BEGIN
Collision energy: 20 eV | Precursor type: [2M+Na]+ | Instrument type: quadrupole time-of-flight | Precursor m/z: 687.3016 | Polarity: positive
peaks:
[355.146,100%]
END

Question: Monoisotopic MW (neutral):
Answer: 332.1558
Question: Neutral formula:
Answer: C18H24N2O2S
